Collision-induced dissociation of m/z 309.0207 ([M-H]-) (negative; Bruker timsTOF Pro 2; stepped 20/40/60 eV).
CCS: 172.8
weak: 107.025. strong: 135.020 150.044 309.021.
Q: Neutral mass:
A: 310.0276
Q: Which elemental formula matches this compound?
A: C14H12Cl2N2O2
Q: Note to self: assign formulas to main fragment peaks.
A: 150.044 C7H6N2O2-; 135.020 C6H3N2O2-; 107.025 C5H3N2O-
Q: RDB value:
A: 9
Q: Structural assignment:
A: CC(=O)Nc1ccc(=O)n(Cc2ccc(Cl)c(Cl)c2)c1
